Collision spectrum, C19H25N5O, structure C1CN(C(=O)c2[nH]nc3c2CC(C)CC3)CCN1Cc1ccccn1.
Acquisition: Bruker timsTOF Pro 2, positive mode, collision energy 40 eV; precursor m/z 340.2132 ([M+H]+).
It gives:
30-100%: 163.0876 178.1347 206.1297. 5-30%: 135.0924 162.1035 232.1455. 0-5%: 92.0498 99.0921 176.1192 297.1717 322.2028 340.2145.
Collision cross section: 190.3
